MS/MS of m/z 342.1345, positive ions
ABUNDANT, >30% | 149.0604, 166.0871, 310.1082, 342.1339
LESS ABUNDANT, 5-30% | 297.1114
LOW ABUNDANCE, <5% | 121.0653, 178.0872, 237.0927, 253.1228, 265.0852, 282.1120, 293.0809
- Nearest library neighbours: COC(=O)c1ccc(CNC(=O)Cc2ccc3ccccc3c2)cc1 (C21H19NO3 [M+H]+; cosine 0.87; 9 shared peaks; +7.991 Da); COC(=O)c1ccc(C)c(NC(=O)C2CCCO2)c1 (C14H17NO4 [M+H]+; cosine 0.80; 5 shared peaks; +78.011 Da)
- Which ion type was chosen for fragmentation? [M+H]+
- what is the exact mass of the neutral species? 341.1263
- Formula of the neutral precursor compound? C19H19NO5
- Precursor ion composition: C19H20NO5+
- Structure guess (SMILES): c1cc2c(cc1CC(=O)NCc1ccc(C(=O)OC)cc1)OCCO2
- Instrument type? Bruker timsTOF Pro 2
- Collision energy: 20 eV
- Collision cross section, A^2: 189.1
